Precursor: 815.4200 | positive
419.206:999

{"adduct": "[2M+Na]+", "formula": "C22H28N4O3", "rdbe": "11", "smiles": "CCC(CC)n1nc(C)cc1C(=O)N1CCc2c(cccc2N2CCOC2=O)C1", "instrument": "Bruker timsTOF Pro 2", "collision_energy": "60 eV", "ccs": "278.6"}
